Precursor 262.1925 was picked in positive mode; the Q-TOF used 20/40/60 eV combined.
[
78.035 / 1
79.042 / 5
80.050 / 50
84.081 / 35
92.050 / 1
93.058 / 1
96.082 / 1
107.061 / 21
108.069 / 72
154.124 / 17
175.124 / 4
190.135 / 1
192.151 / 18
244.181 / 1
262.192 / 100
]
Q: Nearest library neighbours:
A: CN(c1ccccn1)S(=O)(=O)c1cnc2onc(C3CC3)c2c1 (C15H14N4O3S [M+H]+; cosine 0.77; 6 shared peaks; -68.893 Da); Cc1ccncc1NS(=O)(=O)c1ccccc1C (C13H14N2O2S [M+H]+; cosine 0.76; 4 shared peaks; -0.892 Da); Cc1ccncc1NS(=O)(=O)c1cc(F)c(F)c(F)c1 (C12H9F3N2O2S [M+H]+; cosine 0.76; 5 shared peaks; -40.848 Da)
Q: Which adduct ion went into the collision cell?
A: [M+H]+
Q: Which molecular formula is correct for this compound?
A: C15H23N3O
Q: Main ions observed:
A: 108.069 C6H8N2+, 84.081 C5H10N+, 80.050 C5H6N+
Q: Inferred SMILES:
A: CC(C)C(=O)N1CCC(NCc2ccncc2)CC1
